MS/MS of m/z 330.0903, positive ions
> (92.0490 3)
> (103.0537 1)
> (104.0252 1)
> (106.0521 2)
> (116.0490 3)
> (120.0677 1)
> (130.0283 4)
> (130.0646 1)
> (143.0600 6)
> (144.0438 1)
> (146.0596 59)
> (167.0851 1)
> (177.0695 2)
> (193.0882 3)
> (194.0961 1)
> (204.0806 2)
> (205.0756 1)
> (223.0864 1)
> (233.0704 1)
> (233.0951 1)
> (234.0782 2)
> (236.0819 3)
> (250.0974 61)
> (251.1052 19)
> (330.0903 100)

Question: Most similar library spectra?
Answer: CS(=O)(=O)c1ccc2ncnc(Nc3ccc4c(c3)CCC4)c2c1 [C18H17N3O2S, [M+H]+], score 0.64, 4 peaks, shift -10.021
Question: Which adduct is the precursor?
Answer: [M+H]+
Question: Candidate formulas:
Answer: C16H15N3O3S (-1.2 ppm), C11H16ClN7OS (+1.4 ppm), C11H18F2NO6P (-2.9 ppm); 38 CHNOPSFCl formulas within 5 ppm
Question: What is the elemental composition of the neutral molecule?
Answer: C16H15N3O3S
Question: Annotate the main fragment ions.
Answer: 251.1052 C15H13N3O+, 250.0974 C15H12N3O+, 143.0600 C9H7N2+
Question: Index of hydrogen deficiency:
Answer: 11
Question: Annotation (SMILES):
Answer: Cc1nn(-c2ccc(NS(C)(=O)=O)cc2)c(=O)c2ccccc12
Question: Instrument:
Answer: Orbitrap ID-X
Question: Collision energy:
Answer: NCE 20/45/60 merged
